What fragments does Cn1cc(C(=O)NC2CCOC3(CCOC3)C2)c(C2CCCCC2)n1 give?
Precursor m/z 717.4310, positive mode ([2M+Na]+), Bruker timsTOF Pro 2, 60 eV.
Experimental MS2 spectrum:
160.086 = 6 [C7H11N3Na+]
171.146 = 5
190.137 = 9
191.118 = 5 [C11H15N2O+]
370.210 = 100 [C19H29N3NaO3+]
CCS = 265.3
